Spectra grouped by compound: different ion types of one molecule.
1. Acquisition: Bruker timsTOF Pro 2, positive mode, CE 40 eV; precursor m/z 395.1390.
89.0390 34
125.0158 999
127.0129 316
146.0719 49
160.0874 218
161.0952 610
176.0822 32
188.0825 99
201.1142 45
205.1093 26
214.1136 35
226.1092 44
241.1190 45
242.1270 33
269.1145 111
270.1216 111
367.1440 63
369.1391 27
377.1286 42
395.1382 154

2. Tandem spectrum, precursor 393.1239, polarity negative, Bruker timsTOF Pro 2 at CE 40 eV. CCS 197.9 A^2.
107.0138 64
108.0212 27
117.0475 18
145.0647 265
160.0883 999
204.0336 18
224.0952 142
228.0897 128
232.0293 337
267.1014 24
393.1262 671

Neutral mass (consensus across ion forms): 394.1317 from 395.1390 as [M+H]+; 394.1312 from 393.1239 as [M-H]-
{"formula": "C20H19ClN6O", "fragments": "from the [M+H]+ precursor, 270.1216 C13H14N6O+; 269.1145 C13H13N6O+; 188.0825 C10H10N3O+; 160.0874 C9H10N3+; 125.0158 C7H6Cl+", "smiles": "Cc1cc(C(=O)Nc2ccnn2Cc2cccc(Cl)c2)c2c(C)nn(C)c2n1"}
